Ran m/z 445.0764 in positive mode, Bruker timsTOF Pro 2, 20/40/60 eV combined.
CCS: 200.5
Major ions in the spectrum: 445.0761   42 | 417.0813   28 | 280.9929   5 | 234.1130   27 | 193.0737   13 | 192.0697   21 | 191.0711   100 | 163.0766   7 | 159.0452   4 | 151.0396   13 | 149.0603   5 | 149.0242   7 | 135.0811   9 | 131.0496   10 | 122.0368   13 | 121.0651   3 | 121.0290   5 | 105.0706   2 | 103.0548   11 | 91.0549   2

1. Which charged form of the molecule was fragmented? [M+H]+
2. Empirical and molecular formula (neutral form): C21H21BrN2O4
3. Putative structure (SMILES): C=CCOc1ccc(C(=O)N2CCNC(=O)C2c2ccc(Br)cc2)cc1OC
